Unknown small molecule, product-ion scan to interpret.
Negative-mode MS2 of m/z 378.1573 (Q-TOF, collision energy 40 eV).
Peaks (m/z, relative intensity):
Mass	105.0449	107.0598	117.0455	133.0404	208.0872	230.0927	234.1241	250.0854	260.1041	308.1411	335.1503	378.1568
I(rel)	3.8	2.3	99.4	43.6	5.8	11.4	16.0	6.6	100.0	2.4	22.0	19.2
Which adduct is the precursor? [M-H]-. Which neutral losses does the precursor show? CHNO (isocyanic acid) to 335.1503. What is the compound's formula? C20H21N5O3. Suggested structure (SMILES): O=C(CN1CCOCC1)Nc1ccc(NC(=O)c2n[nH]c3ccccc23)cc1. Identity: N-{4-[2-(morpholin-4-yl)acetamido]phenyl}-1H-indazole-3-carboxamide.
